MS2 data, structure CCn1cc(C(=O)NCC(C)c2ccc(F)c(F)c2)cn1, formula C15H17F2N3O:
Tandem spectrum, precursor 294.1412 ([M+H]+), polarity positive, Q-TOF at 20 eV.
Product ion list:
(95.0241, 0.04) (97.0762, 0.04) (123.0558, 0.87) (127.0360, 0.19) (140.0825, 0.11) (155.0673, 0.08) (294.1418, 1.00)
Ion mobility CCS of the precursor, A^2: 167.9
